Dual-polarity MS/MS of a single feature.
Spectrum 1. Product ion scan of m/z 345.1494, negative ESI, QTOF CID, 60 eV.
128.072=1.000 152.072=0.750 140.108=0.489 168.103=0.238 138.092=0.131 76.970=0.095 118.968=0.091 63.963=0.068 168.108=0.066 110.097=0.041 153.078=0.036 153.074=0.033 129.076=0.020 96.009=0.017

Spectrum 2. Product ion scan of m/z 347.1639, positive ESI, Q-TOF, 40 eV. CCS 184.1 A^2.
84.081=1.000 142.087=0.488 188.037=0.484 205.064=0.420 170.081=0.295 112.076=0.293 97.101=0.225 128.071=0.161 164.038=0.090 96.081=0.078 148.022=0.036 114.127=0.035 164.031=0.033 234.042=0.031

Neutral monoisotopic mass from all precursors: 346.1567 from 345.1494 as [M-H]-; 346.1566 from 347.1639 as [M+H]+.
{"formula": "C15H26N2O5S", "fragments": "from the [M+H]+ precursor, 205.064 C7H13N2O3S+; 188.037 C7H10NO3S+; 170.081 C8H12NO3+; 142.087 C7H12NO2+; 84.081 C5H10N+", "smiles": "CC1CCC(NS(=O)(=O)CC(=O)N2CCCCC2C(=O)O)CC1"}
